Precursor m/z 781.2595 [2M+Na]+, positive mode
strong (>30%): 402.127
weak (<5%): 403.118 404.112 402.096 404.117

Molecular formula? C21H21N3O2S
What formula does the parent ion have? C42H42N6NaO4S2+
Instrument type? Bruker timsTOF Pro 2
CE: stepped 20/40/60 eV
Collision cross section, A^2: 281.0
